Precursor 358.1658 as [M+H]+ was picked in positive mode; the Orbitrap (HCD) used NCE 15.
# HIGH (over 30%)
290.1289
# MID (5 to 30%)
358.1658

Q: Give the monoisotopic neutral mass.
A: 357.1590
Q: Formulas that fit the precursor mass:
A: C15H26F3NO3S (-0.1 ppm), C11H25F2N7S2 (+1.2 ppm), C21H19N5O (-1.2 ppm), C11H25FN5O5P (+2.2 ppm), C10H21F2N7O5 (+3.6 ppm); 27 CHNOPSFCl formulas within 5 ppm
Q: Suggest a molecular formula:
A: C21H19N5O
Q: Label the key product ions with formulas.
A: 290.1289 C18H16N3O+
Q: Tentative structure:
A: O=C(Nc1ccc(Cn2ccnc2)cc1)c1cccc(Cn2ccnc2)c1
